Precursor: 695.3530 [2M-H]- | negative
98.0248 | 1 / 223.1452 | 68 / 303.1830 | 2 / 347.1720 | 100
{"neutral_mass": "348.1798", "formula": "C17H24N4O4", "smiles": "OC(=O)Cn1ccc(NC(=O)C2CC(=O)N(C3CCC(C)CC3)C2)n1", "instrument": "Bruker timsTOF Pro 2", "collision_energy": "40 eV", "ccs": "262.7"}
